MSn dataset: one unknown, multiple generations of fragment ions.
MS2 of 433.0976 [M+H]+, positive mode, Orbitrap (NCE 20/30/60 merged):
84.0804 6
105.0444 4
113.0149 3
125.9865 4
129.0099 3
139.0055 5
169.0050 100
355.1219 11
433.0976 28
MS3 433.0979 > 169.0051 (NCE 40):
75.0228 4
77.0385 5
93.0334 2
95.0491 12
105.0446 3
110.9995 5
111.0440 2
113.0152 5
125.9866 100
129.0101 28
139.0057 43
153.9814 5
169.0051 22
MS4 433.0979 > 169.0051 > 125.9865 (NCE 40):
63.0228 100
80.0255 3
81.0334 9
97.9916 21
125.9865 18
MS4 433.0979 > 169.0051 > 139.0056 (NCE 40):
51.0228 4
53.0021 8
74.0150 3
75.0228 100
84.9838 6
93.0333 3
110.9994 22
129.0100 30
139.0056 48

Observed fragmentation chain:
C21H22ClN2O4S+ -(C13H16N2O2S)-> C8H6ClO2+ -(C2H3O)-> C6H3ClO+
MolecularFormula: C21H21ClN2O4S
Tentative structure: COc1ccc(Cl)cc1C(=O)N(CC1CCCO1)c1nc2c(OC)cccc2s1
